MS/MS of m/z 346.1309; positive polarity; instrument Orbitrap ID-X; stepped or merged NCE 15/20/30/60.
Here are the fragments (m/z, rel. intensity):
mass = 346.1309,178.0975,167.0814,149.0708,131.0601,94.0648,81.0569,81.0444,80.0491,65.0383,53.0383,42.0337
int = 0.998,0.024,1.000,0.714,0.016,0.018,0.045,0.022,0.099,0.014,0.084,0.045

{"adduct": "[M+H]+", "neutral_mass": "345.1244", "precursor_ion": "C18H21ClN3O2+", "fragments": "149.0708 C8H9N2O+, 81.0569 C5H7N+, 80.0491 C5H6N+, 53.0383 C4H5+, 42.0337 C2H4N+", "formula": "C18H20ClN3O2", "rdbe": "10", "groups": "amide, benzene ring, pyrrolidine, pyrazole, aryl chloride", "smiles": "Cn1nc(C(=O)N2CCC(Oc3ccccc3Cl)C2)cc1C1CC1"}
